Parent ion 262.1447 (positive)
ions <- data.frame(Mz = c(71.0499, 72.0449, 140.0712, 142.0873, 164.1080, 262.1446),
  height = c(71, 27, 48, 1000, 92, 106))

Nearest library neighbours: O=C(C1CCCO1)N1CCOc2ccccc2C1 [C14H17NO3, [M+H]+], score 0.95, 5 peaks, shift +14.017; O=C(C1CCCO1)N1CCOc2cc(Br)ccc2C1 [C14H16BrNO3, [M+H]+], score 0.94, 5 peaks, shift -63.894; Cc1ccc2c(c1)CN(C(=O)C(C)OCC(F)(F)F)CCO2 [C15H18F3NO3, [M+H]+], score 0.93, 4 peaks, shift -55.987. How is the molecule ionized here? [M+H]+. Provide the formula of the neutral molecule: C15H19NO3. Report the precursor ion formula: C15H20NO3+. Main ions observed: 164.1080 C10H14NO+, 142.0873 C7H12NO2+, 140.0712 C7H10NO2+, 71.0499 C4H7O+. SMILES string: Cc1ccc2c(c1)CN(C(=O)C1CCCO1)CCO2. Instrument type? Bruker timsTOF Pro 2. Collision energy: 20/40/60 eV combined. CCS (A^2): 157.4.
